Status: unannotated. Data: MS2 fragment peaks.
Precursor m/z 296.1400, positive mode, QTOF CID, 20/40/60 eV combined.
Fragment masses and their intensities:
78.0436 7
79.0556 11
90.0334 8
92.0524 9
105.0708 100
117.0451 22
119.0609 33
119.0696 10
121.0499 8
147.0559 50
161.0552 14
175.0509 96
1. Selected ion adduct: [M+H]+
2. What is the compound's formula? C17H17N3O2
3. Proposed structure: Cc1cccc(CNC(=O)Cn2ccc(C)c(C#N)c2=O)c1
4. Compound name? 2-(3-cyano-4-methyl-2-oxo-1,2-dihydropyridin-1-yl)-N-[(3-methylphenyl)methyl]acetamide
